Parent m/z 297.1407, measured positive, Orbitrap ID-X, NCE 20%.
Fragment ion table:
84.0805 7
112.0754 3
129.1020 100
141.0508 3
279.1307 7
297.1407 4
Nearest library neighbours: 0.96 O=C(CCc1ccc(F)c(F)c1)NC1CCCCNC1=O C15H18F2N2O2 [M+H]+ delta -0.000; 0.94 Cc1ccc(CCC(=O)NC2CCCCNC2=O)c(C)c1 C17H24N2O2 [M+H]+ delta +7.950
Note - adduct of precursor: [M+H]+
Elemental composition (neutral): C15H18F2N2O2
Molecular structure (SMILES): O=C(CCc1cccc(F)c1F)NC1CCCCNC1=O
